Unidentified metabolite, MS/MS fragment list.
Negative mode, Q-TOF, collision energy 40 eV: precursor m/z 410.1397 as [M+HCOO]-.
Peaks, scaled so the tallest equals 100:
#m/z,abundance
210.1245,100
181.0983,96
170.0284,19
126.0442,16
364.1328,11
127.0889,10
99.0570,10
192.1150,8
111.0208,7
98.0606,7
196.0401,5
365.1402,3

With [M+HCOO]- as the ion type, we get M = 410.1397 - 44.9982 = 365.1415.
Elemental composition C17H23N3O4S (+1.6 ppm, RDBE 8), picked from 82 formulas within 10 ppm.
Peak-by-peak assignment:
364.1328 C17H22N3O4S-, loss of formic acid from the adduct (CH2O2)
210.1245 C10H16N3O2-, loss of C8H8O4S
181.0983 C9H13N2O2-, loss of C9H11NO4S
170.0284 C7H8NO2S-, loss of C11H16N2O4
126.0442 C5H6N2O2-, loss of C13H18NO4S
Which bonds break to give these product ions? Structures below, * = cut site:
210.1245 *N1CCCC(C(=O)NC2(C(N)=O)CC2)C1
170.0284 *N(*)S(=O)(=O)Cc1ccccc1
126.0442 *C(=O)NC1(C(N)=O)CC1
Structure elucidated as NC(=O)C1(NC(=O)C2CCCN(S(=O)(=O)Cc3ccccc3)C2)CC1; its formula is C17H23N3O4S.
